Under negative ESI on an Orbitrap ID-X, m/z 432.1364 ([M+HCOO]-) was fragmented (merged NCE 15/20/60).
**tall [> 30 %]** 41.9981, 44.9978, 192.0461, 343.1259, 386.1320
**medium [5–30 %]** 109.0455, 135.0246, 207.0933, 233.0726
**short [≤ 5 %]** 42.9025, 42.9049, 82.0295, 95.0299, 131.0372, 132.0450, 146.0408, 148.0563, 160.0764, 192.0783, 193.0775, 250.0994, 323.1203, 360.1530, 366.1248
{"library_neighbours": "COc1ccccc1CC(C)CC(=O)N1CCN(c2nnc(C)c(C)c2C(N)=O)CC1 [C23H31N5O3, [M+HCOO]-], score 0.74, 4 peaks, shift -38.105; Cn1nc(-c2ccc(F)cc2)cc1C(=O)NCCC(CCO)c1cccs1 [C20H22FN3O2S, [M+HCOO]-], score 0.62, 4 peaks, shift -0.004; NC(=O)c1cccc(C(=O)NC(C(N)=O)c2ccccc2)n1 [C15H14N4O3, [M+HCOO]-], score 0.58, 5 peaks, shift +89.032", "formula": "C20H19F2N3O3", "diagnostic_ions": "41.9981 = cyanate", "smiles": "O=C(Cc1cccc(F)c1)NCC(=O)N1CCNC(=O)C1c1ccccc1F"}
